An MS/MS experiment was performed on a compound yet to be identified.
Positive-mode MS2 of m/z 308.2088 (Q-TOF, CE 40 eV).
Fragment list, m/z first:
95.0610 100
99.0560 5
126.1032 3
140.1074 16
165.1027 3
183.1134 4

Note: [M+H]+ assumed; M = 308.2088 - 1.0073 = 307.2015 Da.
With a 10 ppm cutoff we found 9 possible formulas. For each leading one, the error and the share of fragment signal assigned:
C12H26FN5O3 -1.4 ppm, 98%
C15H25N5O2 +2.3 ppm, 100%
C10H26ClN9 +5.1 ppm, 20%
C10H23F2N9 -9.5 ppm, 90%
Parsimony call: C15H25N5O2 (+2.3 ppm, RDBE 6) beats C12H26FN5O3, which covers the fragments equally but needs more heteroatom kinds.
Formulas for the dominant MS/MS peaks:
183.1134 C9H15N2O2+, loss of C6H11N3
140.1074 C8H14NO+, loss of C7H12N4O
99.0560 C4H7N2O+, loss of C11H19N3O
95.0610 C5H7N2+, loss of C10H19N3O2
Pieces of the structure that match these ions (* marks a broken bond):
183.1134 *C(=O)NCCN1CCCCCC1=O
140.1074 *CCN1CCCCCC1=O
95.0610 *Cc1cnn(C)c1
Spectrum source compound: CN(Cc1cnn(C)c1)C(=O)NCCN1CCCCCC1=O, C15H25N5O2.
